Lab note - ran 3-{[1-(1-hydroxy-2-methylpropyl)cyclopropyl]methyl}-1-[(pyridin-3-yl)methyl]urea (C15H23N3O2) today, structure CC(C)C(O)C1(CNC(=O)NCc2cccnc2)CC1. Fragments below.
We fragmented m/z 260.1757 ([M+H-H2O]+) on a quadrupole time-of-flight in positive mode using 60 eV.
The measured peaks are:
abundant, > 30 %: [93.0574, 135.0561]
less abundant, 5–30 %: [65.0388, 79.0543, 80.0498, 81.0698, 92.0499, 107.0611]
Collision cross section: 162.6
